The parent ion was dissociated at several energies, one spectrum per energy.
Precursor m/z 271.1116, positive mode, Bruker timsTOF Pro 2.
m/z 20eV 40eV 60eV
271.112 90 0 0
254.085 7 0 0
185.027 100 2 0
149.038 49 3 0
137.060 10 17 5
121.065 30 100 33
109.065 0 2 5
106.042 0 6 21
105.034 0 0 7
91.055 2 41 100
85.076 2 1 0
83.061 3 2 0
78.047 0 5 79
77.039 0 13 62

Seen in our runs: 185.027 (C8H9O3S+) tops the low-energy scan, 91.055 (C7H7+) tops the high-energy scan.
Identify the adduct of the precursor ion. [M+H]+
Major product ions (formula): 185.027 C8H9O3S+; 121.065 C8H9O+; 106.042 C7H6O+; 91.055 C7H7+; 78.047 C6H6+; 77.039 C6H5+
Provide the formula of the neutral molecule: C12H18N2O3S
Best-matching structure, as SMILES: COc1ccc(S(=O)(=O)N2CCC(N)C2)c(C)c1
